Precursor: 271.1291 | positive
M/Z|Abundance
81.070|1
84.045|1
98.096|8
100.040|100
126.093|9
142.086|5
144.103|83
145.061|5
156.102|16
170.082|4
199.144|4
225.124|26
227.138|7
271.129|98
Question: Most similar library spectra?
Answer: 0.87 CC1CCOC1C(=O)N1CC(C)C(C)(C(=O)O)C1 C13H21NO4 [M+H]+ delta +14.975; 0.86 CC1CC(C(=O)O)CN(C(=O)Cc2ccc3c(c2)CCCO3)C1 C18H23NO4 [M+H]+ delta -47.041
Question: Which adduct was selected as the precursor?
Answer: [M+H]+
Question: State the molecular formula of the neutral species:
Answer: C12H18N2O5
Question: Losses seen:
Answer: CH2O2 (formic acid (or H2O + CO)) to 225.124
Question: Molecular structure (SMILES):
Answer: CN1C(=O)OCC1C(=O)N1CCC(C)(C(=O)O)CC1
Question: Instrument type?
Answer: Bruker timsTOF Pro 2
Question: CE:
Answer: 20 eV
Question: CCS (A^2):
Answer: 160.0
